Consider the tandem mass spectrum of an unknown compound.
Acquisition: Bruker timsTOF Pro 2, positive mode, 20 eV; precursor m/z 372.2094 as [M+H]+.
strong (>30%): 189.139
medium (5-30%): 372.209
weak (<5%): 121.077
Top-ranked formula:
C21H26FN3O2
SMILES:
COc1ccc(CC(=O)NC2CCCc3cn(C4CCCC4)nc32)cc1F
